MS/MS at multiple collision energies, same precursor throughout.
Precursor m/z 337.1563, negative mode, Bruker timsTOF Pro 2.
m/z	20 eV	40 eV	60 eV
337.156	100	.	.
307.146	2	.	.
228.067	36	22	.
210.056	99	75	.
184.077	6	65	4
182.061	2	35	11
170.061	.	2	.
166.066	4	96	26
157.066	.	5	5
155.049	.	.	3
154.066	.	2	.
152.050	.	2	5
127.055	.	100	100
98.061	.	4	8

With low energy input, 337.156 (C20H21N2O3-) is the prominent product ion; with high energy input, 127.055 (C10H7-) is.
Adduct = [M-H]-
Fragments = 210.056 C13H8NO2-, 184.077 C12H10NO-, 182.061 C12H8NO-, 166.066 C12H8N-, 127.055 C10H7-
Formula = C20H22N2O3
Smiles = O=C(NCC(=O)N1CCOCC12CCC2)c1ccc2ccccc2c1
